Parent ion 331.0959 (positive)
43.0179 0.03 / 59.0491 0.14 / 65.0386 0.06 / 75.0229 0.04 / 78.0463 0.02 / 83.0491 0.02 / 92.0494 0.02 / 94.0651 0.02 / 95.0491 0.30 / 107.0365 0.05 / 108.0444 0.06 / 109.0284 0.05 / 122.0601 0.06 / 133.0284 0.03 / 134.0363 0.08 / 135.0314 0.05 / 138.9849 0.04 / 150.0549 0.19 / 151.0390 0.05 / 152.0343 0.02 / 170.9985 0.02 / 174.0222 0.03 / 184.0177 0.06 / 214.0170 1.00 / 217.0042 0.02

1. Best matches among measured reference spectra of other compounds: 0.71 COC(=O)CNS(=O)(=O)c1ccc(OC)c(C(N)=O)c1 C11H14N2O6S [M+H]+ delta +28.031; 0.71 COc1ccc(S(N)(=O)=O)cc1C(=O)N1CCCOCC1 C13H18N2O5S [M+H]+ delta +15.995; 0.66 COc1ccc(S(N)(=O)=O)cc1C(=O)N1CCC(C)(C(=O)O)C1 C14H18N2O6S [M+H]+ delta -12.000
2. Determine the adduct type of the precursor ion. [M+H]+
3. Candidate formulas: C8H17Cl2FN8O (-0.1 ppm), C13H18N2O6S (+0.2 ppm), C21H14O4 (-1.8 ppm), C14H11FN6O3 (+2.9 ppm); 42 CHNOPSFCl formulas within 5 ppm
4. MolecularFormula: C13H18N2O6S
5. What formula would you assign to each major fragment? 214.0170 C8H8NO4S+, 150.0549 C8H8NO2+, 134.0363 C8H6O2+, 65.0386 C5H5+, 59.0491 C3H7O+
6. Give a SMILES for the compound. COc1ccc(S(=O)(=O)NC(C)(C)CC(=O)O)cc1C(N)=O
7. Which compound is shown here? 3-(3-carbamoyl-4-methoxybenzenesulfonamido)-3-methylbutanoic acid
8. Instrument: Orbitrap ID-X
9. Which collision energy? NCE 60
